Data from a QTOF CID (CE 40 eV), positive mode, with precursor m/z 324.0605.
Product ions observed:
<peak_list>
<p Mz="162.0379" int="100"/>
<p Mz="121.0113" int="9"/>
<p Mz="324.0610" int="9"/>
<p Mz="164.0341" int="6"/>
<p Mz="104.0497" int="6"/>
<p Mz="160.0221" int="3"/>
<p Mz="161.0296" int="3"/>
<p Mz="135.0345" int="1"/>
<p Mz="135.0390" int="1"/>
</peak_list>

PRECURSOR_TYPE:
[M+H]+
What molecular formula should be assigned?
C17H10FN3OS
Putative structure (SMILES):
c1(-c2ccccc2)ncc(C(=O)Nc2ccc(F)cc2C#N)s1
Which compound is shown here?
N-(2-cyano-4-fluorophenyl)-2-phenyl-1,3-thiazole-5-carboxamide
